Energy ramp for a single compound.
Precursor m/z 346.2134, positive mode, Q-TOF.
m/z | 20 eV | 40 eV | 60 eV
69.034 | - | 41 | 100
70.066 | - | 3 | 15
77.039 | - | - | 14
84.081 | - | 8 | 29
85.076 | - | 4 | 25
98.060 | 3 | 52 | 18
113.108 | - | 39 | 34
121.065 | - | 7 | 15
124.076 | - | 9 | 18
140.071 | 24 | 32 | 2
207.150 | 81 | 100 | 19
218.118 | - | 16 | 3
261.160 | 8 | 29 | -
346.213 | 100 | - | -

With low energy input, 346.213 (C19H28N3O3+) is the prominent product ion; with high energy input, 69.034 (C4H5O+) is.
Adduct: [M+H]+
Formula: C19H27N3O3
Smiles: O=C(NCCC(=O)N1CCN(CCOc2ccccc2)CC1)C1CC1
